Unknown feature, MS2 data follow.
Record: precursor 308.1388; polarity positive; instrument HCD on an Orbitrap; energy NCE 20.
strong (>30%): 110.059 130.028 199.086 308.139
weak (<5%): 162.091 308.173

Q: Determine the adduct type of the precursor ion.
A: [M+H]+
Q: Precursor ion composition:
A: C18H18N3O2+
Q: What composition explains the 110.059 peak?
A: C6H8NO+
Q: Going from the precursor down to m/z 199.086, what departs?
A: C6H7NO
Q: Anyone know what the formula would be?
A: C18H17N3O2
Q: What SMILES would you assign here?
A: O(c1cccc(C)n1)C1CCN(C(=O)c2ccc(C#N)cc2)C1
